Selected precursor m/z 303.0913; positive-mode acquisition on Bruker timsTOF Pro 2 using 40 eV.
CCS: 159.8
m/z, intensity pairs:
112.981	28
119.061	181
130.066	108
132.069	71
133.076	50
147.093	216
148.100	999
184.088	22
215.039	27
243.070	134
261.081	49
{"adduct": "[M+H]+", "formula": "C14H14N4O2S", "smiles": "CC(=O)N1CCCN(C(=O)c2cnsn2)c2ccccc21"}
